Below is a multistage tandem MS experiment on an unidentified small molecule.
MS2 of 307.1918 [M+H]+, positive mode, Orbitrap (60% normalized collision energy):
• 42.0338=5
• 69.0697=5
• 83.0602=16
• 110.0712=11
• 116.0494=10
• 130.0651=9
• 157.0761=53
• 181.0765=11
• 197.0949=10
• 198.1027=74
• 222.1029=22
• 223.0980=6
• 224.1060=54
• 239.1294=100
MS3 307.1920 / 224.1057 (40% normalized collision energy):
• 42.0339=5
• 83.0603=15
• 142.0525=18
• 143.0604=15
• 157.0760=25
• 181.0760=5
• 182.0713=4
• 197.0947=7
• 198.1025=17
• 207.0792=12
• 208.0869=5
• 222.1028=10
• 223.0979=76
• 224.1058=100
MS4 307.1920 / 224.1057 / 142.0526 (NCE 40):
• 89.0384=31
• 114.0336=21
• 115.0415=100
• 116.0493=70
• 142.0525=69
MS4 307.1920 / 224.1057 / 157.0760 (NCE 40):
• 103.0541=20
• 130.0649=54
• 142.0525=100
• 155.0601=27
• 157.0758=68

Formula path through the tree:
C19H23N4+, minus C6H11 gives C13H12N4+
formula: C19H22N4
smiles: N(c1cc(C)nc2c(-c3ccccc3)c(C)nn12)C1CCCC1
